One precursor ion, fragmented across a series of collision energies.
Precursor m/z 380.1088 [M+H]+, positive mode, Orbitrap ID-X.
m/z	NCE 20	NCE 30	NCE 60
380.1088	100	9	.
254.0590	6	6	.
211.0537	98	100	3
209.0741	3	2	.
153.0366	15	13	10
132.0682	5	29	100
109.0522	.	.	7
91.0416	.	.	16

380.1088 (C17H22N3O3S2+) rules the low-energy spectrum, and 132.0682 (C8H8N2+) rules the high-energy one.
Fragments: 211.0537 C9H11N2O2S+, 153.0366 C8H9OS+, 132.0682 C8H8N2+, 91.0416 C6H5N+
Formula: C17H21N3O3S2
Smiles: CCCc1cc(C(=O)NN=C(C)c2ccc(NS(C)(=O)=O)cc2)cs1
